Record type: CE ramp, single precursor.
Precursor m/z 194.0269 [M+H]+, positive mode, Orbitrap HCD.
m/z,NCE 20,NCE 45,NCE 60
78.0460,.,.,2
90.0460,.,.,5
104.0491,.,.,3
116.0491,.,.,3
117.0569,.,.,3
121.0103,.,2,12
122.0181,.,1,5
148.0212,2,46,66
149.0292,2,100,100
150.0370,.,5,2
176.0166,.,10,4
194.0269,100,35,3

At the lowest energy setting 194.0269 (C9H8NO2S+) is the base peak; at the highest, 149.0292 (C8H7NS+) is.
fragments	149.0292 C8H7NS+; 148.0212 C8H6NS+
formula	C9H7NO2S
smiles	O=C(O)Cc1ccc2ncsc2c1
